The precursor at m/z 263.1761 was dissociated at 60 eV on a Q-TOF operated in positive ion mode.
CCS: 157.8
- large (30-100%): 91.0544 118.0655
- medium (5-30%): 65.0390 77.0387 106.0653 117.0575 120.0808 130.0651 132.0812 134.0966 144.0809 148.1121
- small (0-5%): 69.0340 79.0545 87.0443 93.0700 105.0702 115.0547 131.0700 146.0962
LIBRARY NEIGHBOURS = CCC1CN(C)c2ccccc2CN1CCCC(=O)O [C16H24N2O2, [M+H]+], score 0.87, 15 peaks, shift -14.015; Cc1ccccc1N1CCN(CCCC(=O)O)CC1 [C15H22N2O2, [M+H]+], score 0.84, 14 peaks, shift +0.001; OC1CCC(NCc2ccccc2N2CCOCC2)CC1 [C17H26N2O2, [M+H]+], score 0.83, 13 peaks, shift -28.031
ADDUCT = [M+H]+
NEUTRAL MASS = 262.1681
FORMULA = C15H22N2O2
FRAGMENTS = 134.0966 C9H12N+; 132.0812 C9H10N+; 120.0808 C8H10N+; 118.0655 C8H8N+; 91.0544 C7H7+
GROUPS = carboxylic acid; tertiary amine; aniline nitrogen; benzene ring
SMILES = CC1CN(C)c2ccccc2CN1CCCC(=O)O
